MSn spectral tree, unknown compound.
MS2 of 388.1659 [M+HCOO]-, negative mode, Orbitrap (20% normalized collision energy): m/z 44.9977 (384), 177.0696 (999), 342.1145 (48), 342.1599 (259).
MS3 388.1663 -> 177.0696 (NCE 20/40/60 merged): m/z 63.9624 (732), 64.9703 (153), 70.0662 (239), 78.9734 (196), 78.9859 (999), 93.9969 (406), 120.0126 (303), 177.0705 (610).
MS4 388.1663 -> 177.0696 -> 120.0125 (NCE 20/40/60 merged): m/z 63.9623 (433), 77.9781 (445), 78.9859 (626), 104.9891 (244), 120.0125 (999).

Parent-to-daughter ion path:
C15H26N5O5S- -(C9H13N3O3)-> C6H13N2O2S- -(C3H7N)-> C3H6NO2S-
Elemental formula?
C14H25N5O3S
Connectivity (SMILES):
CCn1nc(C)c(NC(=O)N2CCCN(S(C)(=O)=O)CC2)c1C
